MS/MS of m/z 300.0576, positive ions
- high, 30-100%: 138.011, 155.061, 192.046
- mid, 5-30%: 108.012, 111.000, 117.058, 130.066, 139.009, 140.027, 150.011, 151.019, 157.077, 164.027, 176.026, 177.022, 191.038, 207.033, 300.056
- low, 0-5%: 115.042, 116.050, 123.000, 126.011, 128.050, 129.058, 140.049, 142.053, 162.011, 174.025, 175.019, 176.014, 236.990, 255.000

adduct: [M+H]+
formula: C12H14ClN3O2S
fragments: 191.038 C10H8ClN2+, 157.077 C10H9N2+, 111.000 C6H4Cl+
smiles: Cc1c(S(=O)(=O)N(C)C)cnn1-c1ccccc1Cl
instrument: Bruker timsTOF Pro 2
collision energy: 40 eV
ccs: 163.5
